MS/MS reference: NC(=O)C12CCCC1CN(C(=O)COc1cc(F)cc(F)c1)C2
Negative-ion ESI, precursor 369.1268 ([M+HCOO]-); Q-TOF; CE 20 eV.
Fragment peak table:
WEAK, 0-5%: 110.0605 [C6H8NO-]	324.1323 [C16H18F2N2O3-]	369.1212. MEDIUM, 5-30%: 153.1077. STRONG, 30-100%: 129.0151	153.1026 [C8H13N2O-]	169.0104 [C8H3F2O2-]	323.1234 [C16H17F2N2O3-].
CCS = 182.4
